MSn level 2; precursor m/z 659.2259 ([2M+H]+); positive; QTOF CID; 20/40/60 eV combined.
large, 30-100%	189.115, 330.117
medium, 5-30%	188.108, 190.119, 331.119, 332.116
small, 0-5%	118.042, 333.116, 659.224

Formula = C18H19NO3S
Fragments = 330.117 C18H20NO3S+; 189.115 C12H15NO+; 188.108 C12H14NO+
Smiles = O=C(c1ccc(CS(=O)(=O)c2ccccc2)cc1)N1CCCC1
